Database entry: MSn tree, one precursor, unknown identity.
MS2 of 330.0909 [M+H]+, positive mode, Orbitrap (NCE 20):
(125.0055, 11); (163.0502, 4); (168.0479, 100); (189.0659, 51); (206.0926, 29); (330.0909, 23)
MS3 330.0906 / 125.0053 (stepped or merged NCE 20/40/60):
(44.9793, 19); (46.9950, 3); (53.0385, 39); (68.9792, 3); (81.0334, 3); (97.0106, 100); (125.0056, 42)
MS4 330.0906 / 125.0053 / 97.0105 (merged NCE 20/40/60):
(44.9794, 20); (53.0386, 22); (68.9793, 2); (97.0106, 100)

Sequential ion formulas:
C16H16N3O3S+, minus C10H11N3O2 gives C6H5OS+, minus CO gives C5H5S+
Question: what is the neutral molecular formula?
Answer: C16H15N3O3S
Question: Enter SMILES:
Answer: O=C(Cc1cccs1)NCCn1nc(-c2ccco2)ccc1=O
